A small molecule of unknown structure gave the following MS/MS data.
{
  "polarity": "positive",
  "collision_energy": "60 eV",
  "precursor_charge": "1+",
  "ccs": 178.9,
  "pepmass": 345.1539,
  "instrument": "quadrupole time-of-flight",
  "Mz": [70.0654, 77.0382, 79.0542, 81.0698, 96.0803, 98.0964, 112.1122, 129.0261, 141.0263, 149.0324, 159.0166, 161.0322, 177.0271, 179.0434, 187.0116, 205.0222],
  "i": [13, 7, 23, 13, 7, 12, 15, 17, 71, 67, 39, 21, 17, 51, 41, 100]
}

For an [M+H]+ ion, the uncharged species has mass 345.1539 - 1.0073 = 344.1466 Da.
Mass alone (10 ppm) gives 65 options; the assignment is C15H19F3N4O2, error +1.8 ppm, RDBE 7.
Peak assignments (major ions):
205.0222 C7H4F3N2O2+, loss of C8H16N2
187.0116 C7H2F3N2O+, loss of C8H18N2O
179.0434 C6H6F3N2O+, loss of C9H14N2O
161.0322 C6H4F3N2+, loss of C9H16N2O2
159.0166 C6H2F3N2+, loss of C9H18N2O2
149.0324 C5H4F3N2+, loss of C10H16N2O2
141.0263 C6H3F2N2+, loss of C9H17FN2O2
129.0261 C5H3F2N2+, loss of C10H17FN2O2
79.0542 C6H7+, loss of C9H13F3N4O2
Structure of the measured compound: 7-methyl-N-[2-oxo-5-(trifluoromethyl)-1,2-dihydropyridin-3-yl]-1,7-diazaspiro[3.5]nonane-1-carboxamide, C15H19F3N4O2, CN1CCC2(CC1)CCN2C(=O)Nc1cc(C(F)(F)F)c[nH]c1=O.
